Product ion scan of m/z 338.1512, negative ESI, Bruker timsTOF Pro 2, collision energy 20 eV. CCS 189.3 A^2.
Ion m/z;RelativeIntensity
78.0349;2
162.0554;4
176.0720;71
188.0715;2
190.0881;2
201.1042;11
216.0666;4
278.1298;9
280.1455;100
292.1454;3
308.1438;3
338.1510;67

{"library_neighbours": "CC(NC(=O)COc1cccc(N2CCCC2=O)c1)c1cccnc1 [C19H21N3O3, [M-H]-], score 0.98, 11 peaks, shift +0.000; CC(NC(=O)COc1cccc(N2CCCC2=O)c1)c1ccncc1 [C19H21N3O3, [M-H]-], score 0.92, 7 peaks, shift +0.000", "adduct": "[M+HCOO]-", "formula": "C15H20FN3O2", "fragments": "292.1454 C15H19FN3O2-, 280.1455 C14H19FN3O2-, 278.1298 C14H17FN3O2-", "smiles": "O=C1NCCN1C1CCN(Cc2cc(O)cc(F)c2)CC1", "name": "1-{1-[(3-fluoro-5-hydroxyphenyl)methyl]piperidin-4-yl}imidazolidin-2-one"}
